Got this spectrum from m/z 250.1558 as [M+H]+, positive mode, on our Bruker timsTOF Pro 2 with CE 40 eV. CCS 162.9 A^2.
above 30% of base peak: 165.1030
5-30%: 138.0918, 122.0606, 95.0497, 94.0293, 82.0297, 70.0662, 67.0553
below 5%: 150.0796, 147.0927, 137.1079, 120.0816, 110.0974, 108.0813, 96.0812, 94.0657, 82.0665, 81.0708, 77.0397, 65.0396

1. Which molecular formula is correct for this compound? C13H19N3O2
2. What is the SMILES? C=CCNC(=O)CN1CCC(c2cnco2)CC1
